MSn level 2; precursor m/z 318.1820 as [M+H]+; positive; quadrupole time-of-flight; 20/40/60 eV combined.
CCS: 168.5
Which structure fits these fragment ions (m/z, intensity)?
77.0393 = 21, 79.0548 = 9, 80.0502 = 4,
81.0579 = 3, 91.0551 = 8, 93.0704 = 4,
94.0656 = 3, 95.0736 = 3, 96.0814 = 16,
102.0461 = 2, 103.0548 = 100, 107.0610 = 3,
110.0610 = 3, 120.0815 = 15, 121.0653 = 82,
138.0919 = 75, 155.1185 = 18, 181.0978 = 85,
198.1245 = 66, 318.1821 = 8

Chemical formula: C17H23N3O3. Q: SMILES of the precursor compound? Cc1noc(C)c1C(C)CNC(=O)NC(CO)c1ccccc1.
